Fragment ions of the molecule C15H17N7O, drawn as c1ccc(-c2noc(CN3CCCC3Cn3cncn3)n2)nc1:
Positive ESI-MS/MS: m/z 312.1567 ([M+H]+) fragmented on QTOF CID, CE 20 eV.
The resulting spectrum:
**> 30 %** 165.114 [C8H13N4+]
**5–30 %** 96.081 [C6H10N+], 243.124 [C13H15N4O+], 312.157 [C15H18N7O+]
**≤ 5 %** 139.087
Ion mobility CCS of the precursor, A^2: 163.9
